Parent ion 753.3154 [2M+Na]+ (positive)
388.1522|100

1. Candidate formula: C22H23NO4
2. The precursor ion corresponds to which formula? C44H46N2NaO8+
3. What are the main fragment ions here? 388.1522 C22H23NNaO4+
4. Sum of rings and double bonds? 12
5. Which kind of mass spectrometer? Bruker timsTOF Pro 2
6. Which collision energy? stepped 20/40/60 eV
7. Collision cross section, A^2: 275.2
